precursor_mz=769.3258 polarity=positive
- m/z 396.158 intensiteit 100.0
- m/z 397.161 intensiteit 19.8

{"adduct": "[2M+Na]+", "neutral_mass": "373.1678", "formula": "C24H23NO3", "fragments": "396.158 C24H23NNaO3+", "instrument": "Bruker timsTOF Pro 2", "collision_energy": "40 eV", "ccs": "273.1"}
